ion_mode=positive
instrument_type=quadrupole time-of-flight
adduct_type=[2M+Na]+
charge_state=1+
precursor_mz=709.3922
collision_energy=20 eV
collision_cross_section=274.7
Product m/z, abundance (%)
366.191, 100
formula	C18H25N5O2
fragments	366.191 C18H25N5NaO2+
rdbe	9
